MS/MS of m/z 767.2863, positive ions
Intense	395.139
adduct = [2M+Na]+
formula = C20H21FN2O4
instrument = Bruker timsTOF Pro 2
collision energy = 40 eV
ccs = 266.4
